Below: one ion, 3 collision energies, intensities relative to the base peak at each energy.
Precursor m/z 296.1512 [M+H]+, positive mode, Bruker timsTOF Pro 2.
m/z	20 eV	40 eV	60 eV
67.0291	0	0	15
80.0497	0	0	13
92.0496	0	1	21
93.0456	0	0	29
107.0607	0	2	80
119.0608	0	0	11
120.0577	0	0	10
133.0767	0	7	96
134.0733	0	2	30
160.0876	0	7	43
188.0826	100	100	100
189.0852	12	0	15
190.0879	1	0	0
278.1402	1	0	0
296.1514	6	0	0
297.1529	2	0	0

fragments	188.0826 C10H10N3O+, 160.0876 C9H10N3+, 119.0608 C7H7N2+, 107.0607 C6H7N2+, 93.0456 C5H5N2+, 92.0496 C6H6N+, 80.0497 C5H6N+
formula	C16H17N5O
smiles	Cc1ccc(NC(=O)c2c(C)nn3c(C)cc(C)nc23)nc1
name	2,5,7-trimethyl-N-(5-methylpyridin-2-yl)pyrazolo[1,5-a]pyrimidine-3-carboxamide
